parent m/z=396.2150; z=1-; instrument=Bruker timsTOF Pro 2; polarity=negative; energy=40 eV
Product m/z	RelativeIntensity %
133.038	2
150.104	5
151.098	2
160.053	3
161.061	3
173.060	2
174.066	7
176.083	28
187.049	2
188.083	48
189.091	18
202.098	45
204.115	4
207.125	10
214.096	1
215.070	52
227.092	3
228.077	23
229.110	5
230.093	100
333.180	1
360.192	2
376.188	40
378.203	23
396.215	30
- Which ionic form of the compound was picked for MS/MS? [M-H]-
- Molecule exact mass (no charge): 397.2226
- Candidate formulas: C20H27N7O2 (-0.9 ppm), C19H37ClFNO2S (+1.3 ppm), C15H27F4N7O (+2.4 ppm), C17H30F3N3O4 (+8.6 ppm); 52 CHNOPSFCl formulas within 10 ppm
- Which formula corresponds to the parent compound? C20H27N7O2
- State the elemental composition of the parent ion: C20H26N7O2-
- Losses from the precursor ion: H2O (water) to 378.203
- Connectivity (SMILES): Cc1cc(CNC(=O)CCc2c(C)c3c(C)nn(C)c3[nH]c2=O)nc(N(C)C)n1
